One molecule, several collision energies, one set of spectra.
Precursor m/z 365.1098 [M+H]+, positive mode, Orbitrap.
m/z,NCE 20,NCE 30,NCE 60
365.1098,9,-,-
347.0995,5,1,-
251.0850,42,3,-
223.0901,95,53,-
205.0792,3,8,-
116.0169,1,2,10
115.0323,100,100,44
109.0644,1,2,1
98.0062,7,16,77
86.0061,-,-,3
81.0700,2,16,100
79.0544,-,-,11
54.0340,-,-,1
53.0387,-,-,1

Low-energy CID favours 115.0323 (C4H7N2S+), whereas high-energy CID favours 81.0700 (C6H9+).
For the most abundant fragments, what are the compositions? 251.0850 C12H15N2O2S+, 223.0901 C11H15N2OS+, 115.0323 C4H7N2S+, 98.0062 C4H4NS+, 81.0700 C6H9+, 79.0544 C6H7+. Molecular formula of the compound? C16H20N4O2S2. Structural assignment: O=C(NCc1nccs1)C1CCC(C(=O)NCc2nccs2)CC1.
